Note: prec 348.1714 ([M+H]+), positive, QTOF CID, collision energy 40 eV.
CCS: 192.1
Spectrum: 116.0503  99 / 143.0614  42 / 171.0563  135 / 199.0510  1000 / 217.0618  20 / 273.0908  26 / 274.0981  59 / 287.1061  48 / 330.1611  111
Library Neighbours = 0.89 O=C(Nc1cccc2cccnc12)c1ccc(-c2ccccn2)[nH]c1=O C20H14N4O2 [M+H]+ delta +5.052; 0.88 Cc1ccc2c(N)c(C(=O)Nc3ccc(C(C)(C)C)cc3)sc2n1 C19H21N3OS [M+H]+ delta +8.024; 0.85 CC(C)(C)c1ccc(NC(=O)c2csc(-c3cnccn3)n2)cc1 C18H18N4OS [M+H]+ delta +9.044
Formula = C21H21N3O2
Fragments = 330.1611 C21H20N3O+, 199.0510 C11H7N2O2+, 171.0563 C10H7N2O+
Groups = amide; benzene ring; pyridine
Name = N-(4-butylphenyl)-6-oxo-1,6-dihydro-[2,2'-bipyridine]-5-carboxamide
Smiles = CCCCc1ccc(NC(=O)c2ccc(-c3ccccn3)[nH]c2=O)cc1
